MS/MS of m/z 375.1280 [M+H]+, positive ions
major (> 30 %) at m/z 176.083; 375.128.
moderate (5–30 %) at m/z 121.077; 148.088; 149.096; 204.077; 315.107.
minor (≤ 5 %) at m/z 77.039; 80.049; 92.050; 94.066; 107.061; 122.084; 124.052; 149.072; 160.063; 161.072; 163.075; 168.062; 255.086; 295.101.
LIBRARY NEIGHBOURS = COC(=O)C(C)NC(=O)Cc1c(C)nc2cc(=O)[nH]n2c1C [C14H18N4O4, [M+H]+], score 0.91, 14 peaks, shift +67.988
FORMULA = C15H17F3N4O4
FRAGMENTS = 315.107 C13H14F3N4O2+; 204.077 C10H10N3O2+
SMILES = COC(=O)C(CC(F)(F)F)NC(=O)Cc1c(C)nc2cc(=O)[nH]n2c1C
NAME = methyl 2-(2-{5,7-dimethyl-2-oxo-1H,2H-pyrazolo[1,5-a]pyrimidin-6-yl}acetamido)-4,4,4-trifluorobutanoate
INSTRUMENT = Bruker timsTOF Pro 2
COLLISION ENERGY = stepped 20/40/60 eV
CCS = 184.6
